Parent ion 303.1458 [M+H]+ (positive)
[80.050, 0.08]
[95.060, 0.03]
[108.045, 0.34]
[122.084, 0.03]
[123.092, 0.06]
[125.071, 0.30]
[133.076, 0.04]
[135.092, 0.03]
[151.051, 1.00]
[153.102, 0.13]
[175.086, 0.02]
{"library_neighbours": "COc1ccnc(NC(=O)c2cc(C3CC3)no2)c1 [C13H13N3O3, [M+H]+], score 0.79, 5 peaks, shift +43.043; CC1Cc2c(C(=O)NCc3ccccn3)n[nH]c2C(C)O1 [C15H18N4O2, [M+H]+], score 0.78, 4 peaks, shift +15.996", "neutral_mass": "302.1379", "candidate_formulas": "C15H18N4O3 (+2.1 ppm), C15H26O2S2 (+3.6 ppm), C10H19ClN8O (+4.9 ppm), C12H24F2O4S (+7.2 ppm); 33 CHNOPSFCl formulas within 10 ppm", "formula": "C15H18N4O3", "fragments": "153.102 C8H13N2O+, 151.051 C7H7N2O2+, 125.071 C6H9N2O+, 108.045 C6H6NO+, 80.050 C5H6N+", "rdbe": "9", "smiles": "Cc1ccc(O)c(NC(=O)C2CCOC2c2ccnn2C)n1", "name": "(2R,3R)-N-(3-hydroxy-6-methylpyridin-2-yl)-2-(1-methyl-1H-pyrazol-5-yl)oxolane-3-carboxamide", "instrument": "Bruker timsTOF Pro 2", "collision_energy": "40 eV", "ccs": "170.0"}
